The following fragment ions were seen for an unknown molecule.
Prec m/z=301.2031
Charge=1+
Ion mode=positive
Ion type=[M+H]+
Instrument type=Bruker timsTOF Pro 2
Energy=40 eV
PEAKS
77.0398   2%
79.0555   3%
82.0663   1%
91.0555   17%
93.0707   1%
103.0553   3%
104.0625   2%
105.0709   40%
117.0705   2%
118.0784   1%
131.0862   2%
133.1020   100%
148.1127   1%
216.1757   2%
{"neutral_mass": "300.1950", "formula": "C17H24N4O", "name": "1-[(3-propylphenyl)methyl]-3-[(1H-1,2,3-triazol-1-yl)methyl]pyrrolidin-3-ol", "smiles": "CCCc1cccc(CN2CCC(O)(Cn3ccnn3)C2)c1"}
